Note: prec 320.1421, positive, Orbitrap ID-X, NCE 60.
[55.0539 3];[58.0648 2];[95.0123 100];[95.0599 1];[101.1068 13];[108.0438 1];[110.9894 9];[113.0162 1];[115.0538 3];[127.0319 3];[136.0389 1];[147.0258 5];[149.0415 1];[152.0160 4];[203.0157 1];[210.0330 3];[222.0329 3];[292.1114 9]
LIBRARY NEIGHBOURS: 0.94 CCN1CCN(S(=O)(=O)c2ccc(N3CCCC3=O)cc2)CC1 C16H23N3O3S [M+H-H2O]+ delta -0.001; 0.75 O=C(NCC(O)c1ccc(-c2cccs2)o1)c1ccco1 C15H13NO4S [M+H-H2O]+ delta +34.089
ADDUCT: [M+H]+
CANDIDATE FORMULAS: C13H19F2N3O4 (+1.4 ppm), C16H21N3O2S (-2.0 ppm), C10H24Cl2FN5O (+2.0 ppm), C10H20F3N3O5 (-2.1 ppm), C16H18F5N (-3.5 ppm); 22 CHNOPSFCl formulas within 5 ppm
FORMULA: C16H21N3O2S
PRECURSOR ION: C16H22N3O2S+
FRAGMENTS: 292.1114 C14H18N3O2S+, 152.0160 C7H6NOS+, 147.0258 C9H7S+, 101.1068 C5H13N2+, 95.0123 C5H3O2+
SMILES: CN1CCN(C(CNC(=O)c2ccco2)c2ccsc2)CC1
